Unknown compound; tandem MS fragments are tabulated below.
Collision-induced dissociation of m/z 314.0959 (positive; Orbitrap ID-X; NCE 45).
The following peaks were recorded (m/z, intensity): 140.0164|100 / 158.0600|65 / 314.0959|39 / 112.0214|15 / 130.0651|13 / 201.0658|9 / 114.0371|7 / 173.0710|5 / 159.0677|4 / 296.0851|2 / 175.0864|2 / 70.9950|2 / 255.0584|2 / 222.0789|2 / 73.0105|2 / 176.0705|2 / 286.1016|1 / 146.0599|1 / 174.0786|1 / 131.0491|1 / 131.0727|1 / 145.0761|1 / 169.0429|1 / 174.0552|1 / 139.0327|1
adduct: [M+H]+
neutral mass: 313.0885
precursor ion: C16H16N3O2S+
fragments: 158.0600 C10H8NO+; 140.0164 C6H6NOS+; 112.0214 C5H6NS+
formula: C16H15N3O2S
rdbe: 11
groups: amide, pyridine, furan, thiazole
smiles: s1c(C)nc(C)c1C(=O)NCc1ccc(-c2ccco2)nc1
